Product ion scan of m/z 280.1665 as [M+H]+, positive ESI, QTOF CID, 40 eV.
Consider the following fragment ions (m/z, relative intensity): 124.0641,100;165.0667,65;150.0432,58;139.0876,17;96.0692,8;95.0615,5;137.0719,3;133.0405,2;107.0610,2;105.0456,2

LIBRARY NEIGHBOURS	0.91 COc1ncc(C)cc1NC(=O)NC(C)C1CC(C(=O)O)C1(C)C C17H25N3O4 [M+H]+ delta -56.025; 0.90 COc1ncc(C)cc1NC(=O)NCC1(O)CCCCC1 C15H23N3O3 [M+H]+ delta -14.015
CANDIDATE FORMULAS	C12H26NO4P (-2.6 ppm), C14H21N3O3 (+3.3 ppm), C9H22ClN7O (+6.4 ppm), C8H22N7O2P (+7.0 ppm); 12 CHNOPSFCl formulas within 10 ppm
FORMULA	C14H21N3O3
FRAGMENTS	165.0667 C8H9N2O2+, 150.0432 C7H6N2O2+, 139.0876 C7H11N2O+, 124.0641 C6H8N2O+, 96.0692 C5H8N2+, 95.0615 C5H7N2+
RDBE	6
SMILES	COc1ncc(C)cc1NC(=O)NC1(C)CCOCC1
